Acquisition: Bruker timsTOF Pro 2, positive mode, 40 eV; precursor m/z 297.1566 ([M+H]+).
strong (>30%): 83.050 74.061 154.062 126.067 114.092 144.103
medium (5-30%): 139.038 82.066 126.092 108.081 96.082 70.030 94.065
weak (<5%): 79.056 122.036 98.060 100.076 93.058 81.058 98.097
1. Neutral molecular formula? C13H20N4O4
2. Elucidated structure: COc1nn(C)cc1NC(=O)N1CCOC2(CCOC2)C1
